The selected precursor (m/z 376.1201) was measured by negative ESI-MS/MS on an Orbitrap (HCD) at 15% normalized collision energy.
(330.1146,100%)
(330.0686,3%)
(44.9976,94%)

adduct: [M+HCOO]-
formula: C18H18FNO4
smiles: COC(=O)c1ccc(C(=O)NCC(OC)c2cccc(F)c2)cc1
